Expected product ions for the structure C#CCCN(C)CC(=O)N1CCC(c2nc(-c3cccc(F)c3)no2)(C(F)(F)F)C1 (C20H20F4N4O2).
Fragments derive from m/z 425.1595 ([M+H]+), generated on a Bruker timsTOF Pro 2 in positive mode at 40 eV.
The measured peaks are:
385.1255	2
314.0923	18
149.0519	6
96.0809	100 "C6H10N+"
94.0653	10 "C6H8N+"
81.0573	56
80.0493	21 "C5H6N+"
79.0540	8 "C6H7+"
77.0388	4 "C6H5+"
68.0491	4 "C4H6N+"
